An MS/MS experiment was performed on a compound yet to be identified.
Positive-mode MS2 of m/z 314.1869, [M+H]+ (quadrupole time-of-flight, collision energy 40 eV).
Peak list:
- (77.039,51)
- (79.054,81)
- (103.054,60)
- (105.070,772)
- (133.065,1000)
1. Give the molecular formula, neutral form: C18H23N3O2
2. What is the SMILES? C1CC1c1noc(C(NC(=O)c2cc(C)cc(C)c2)C(C)C)n1
